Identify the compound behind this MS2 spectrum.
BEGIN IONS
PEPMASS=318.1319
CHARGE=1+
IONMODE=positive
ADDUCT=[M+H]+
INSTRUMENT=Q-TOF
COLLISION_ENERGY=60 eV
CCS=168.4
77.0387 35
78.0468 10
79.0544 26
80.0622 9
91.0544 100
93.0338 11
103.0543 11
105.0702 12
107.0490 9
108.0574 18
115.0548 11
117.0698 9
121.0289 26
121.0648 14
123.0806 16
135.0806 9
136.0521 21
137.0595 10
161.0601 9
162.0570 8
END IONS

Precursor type [M+H]+; M(neutral) = 318.1319 - 1.0073 = 317.1246 Da.
Elemental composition C15H18F3NO3 (+2.4 ppm, RDBE 6), picked from 46 formulas within 10 ppm.
Top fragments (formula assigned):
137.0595 C8H9O2+, loss of C7H10F3NO
136.0521 C8H8O2+, loss of C7H11F3NO
123.0806 C8H11O+, loss of C7H8F3NO2
121.0648 C8H9O+, loss of C7H10F3NO2
108.0574 C7H8O+, loss of C8H11F3NO2
105.0702 C8H9+, loss of C7H10F3NO3
103.0543 C8H7+, loss of C7H12F3NO3
91.0544 C7H7+, loss of C8H12F3NO3
77.0387 C6H5+, loss of C9H14F3NO3; phenyl
Identified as 3,5-dimethoxy-4-methyl-N-(prop-2-en-1-yl)-N-(2,2,2-trifluoroethyl)benzamide (C15H18F3NO3); SMILES: C=CCN(CC(F)(F)F)C(=O)c1cc(OC)c(C)c(OC)c1
